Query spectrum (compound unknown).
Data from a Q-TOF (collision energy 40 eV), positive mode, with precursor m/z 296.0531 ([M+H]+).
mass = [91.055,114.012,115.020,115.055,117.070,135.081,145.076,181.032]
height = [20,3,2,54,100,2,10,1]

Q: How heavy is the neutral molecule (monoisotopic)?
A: 295.0449
Q: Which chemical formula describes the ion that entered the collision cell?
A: C12H14N3O2S2+
Q: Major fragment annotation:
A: 117.070 C9H9+; 115.055 C9H7+; 91.055 C7H7+
Q: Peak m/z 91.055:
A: C7H7+
Q: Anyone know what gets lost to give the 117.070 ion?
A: C3H5N3O2S2
Q: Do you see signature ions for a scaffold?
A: 91.055 = benzyl/tropylium
Q: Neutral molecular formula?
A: C12H13N3O2S2
Q: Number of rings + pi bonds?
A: 8
Q: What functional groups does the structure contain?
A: sulfonamide; benzene ring
Q: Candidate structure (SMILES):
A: CN(c1nncs1)S(=O)(=O)c1ccc2c(c1)CCC2
Q: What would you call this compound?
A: N-methyl-N-(1,3,4-thiadiazol-2-yl)-2,3-dihydro-1H-indene-5-sulfonamide
